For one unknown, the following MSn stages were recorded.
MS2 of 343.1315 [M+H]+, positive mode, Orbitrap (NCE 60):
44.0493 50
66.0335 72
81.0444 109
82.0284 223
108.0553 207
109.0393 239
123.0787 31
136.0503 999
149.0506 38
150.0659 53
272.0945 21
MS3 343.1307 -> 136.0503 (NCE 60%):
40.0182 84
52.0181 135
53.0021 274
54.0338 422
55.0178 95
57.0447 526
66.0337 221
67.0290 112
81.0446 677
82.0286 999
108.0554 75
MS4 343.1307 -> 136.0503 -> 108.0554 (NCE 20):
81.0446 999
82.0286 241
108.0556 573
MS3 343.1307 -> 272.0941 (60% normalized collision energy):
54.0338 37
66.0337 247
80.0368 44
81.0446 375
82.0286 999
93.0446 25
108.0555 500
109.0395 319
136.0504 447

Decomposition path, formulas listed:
C16H16FN6O2+ -(C3H5NO)-> C13H11FN5O+
formula	C16H15FN6O2
smiles	CNC(=O)CN(C)c1ncncc1-c1nc(-c2ccccc2F)no1
